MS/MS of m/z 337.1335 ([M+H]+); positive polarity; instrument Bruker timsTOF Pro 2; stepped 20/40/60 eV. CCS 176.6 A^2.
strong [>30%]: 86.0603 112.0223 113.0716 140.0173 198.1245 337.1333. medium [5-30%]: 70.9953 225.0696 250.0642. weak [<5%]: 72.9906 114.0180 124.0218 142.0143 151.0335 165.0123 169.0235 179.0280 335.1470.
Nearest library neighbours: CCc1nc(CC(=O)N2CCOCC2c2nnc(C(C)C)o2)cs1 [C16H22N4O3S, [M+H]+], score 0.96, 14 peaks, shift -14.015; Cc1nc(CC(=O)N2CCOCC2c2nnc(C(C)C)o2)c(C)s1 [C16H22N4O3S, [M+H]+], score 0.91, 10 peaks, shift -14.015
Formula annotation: C15H20N4O3S
Which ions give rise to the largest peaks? 198.1245 C9H16N3O2+; 140.0173 C6H6NOS+; 113.0716 C5H9N2O+; 112.0223 C5H6NS+; 86.0603 C4H8NO+
Tentative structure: Cc1nc(CC(=O)N2CCOCC2c2nnc(C(C)C)o2)cs1
Name: 2-(2-methyl-1,3-thiazol-4-yl)-1-{3-[5-(propan-2-yl)-1,3,4-oxadiazol-2-yl]morpholin-4-yl}ethan-1-one
